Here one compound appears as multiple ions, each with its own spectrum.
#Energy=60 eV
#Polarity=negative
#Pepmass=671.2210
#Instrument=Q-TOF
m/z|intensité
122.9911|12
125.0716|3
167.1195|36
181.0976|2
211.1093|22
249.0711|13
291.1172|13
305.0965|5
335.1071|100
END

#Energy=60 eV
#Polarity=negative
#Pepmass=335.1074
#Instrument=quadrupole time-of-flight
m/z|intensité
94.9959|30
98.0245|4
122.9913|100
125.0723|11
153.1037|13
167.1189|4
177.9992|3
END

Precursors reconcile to 336.1141 from 671.2210 as [2M-H]-, 336.1147 from 335.1074 as [M-H]-.
Formula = C16H20N2O4S
Fragments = from the [2M-H]- precursor, 335.1071 C16H19N2O4S-, 291.1172 C15H19N2O2S-, 211.1093 C10H15N2O3-, 167.1195 C9H15N2O-, 122.9911 C6H3OS-
Smiles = O=C(O)C1CC(=O)N(C2CCN(C(=O)Cc3ccsc3)CC2)C1
